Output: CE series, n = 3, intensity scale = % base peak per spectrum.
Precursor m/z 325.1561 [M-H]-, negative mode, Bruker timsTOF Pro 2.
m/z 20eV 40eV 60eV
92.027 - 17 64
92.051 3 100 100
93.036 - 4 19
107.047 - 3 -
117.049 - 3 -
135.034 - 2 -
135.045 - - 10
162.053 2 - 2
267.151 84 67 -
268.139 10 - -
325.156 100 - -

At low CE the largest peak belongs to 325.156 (C19H21N2O3-); by high CE, 92.051 (C6H6N-) is largest.
{"fragments": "267.151 C17H19N2O-, 135.045 C8H7O2-, 93.036 C6H5O-, 92.051 C6H6N-, 92.027 C6H4O-", "formula": "C19H22N2O3", "smiles": "CC(CCc1ccccc1)NC(=O)c1ccc(OCC(N)=O)cc1"}
